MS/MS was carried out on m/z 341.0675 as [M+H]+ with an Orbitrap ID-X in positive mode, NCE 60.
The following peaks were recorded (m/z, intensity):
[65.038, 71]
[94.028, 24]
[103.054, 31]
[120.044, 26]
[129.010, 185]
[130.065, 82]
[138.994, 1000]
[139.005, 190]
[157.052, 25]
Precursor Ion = C18H14ClN2O3+
Formula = C18H13ClN2O3
Groups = amide; benzene ring; furan; aryl chloride
Smiles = c1ccc(C(=O)N2N=C(c3ccco3)CC2c2ccco2)cc1Cl
